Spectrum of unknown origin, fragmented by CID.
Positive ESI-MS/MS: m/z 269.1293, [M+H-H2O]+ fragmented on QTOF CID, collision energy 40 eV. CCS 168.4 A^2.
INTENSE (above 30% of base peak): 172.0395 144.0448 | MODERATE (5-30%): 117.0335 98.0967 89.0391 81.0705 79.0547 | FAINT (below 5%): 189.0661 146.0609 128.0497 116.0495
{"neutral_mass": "286.1317", "precursor_ion": "C16H17N2O2+", "formula": "C16H18N2O3", "groups": "amide, alcohol, benzene ring, pyridine", "smiles": "O=C(NCC1(O)CCCC1)c1c[nH]c(=O)c2ccccc12"}
